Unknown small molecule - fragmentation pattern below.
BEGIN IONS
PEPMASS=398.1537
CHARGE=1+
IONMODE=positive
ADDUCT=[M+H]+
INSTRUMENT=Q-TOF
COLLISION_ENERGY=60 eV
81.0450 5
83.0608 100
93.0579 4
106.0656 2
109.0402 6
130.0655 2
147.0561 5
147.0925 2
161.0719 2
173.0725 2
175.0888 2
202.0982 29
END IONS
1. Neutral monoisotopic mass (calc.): 397.1460
2. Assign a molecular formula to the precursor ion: C21H24N3O3S+
3. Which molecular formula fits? C21H23N3O3S
4. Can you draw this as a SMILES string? Cc1c(NS(=O)(=O)c2ccc3c(c2)CCCC3)c(=O)n(-c2ccccc2)n1C
